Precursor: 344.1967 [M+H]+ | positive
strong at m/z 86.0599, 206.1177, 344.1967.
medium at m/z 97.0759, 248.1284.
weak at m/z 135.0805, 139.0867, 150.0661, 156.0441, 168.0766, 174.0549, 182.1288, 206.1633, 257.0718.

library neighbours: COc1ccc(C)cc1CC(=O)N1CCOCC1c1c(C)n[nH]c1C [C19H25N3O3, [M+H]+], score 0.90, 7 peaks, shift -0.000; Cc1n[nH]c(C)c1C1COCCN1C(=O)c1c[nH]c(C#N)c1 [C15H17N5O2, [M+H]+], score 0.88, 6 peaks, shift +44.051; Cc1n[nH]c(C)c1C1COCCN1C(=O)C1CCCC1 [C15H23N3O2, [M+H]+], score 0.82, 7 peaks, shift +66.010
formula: C19H25N3O3
fragments: 248.1284 C14H18NO3+, 206.1177 C12H16NO2+, 86.0599 C4H8NO+
rdbe: 9
groups: amide, methoxy, benzene ring, morpholine, pyrazole
smiles: COc1cc(CC(=O)N2CCOCC2c2c(C)n[nH]c2C)ccc1C
instrument: Orbitrap ID-X
collision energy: NCE 20%
